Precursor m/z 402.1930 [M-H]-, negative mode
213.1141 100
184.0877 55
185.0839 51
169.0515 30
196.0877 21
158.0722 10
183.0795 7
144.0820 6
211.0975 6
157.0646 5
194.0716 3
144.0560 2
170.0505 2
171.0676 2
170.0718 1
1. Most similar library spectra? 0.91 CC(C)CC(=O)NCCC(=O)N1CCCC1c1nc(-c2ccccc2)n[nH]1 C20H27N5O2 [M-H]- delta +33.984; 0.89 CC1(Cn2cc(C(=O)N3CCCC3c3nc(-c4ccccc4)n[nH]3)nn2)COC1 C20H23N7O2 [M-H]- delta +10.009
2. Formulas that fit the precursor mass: C17H32F3NO4S (-0.3 ppm), C23H25N5O2 (-1.4 ppm), C15H30ClN9S (-7.6 ppm), C12H33N7O4S2 (-8.1 ppm); 79 CHNOPSFCl formulas within 10 ppm
3. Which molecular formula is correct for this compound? C23H25N5O2
4. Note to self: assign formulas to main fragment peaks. 213.1141 C12H13N4-; 185.0839 C10H9N4-; 184.0877 C11H10N3-
5. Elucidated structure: Cc1cc(C)cc(C(=O)NCC(=O)N2CCCC2c2nc(-c3ccccc3)n[nH]2)c1
6. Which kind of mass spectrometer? Bruker timsTOF Pro 2
7. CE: 60 eV
8. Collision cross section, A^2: 202.6
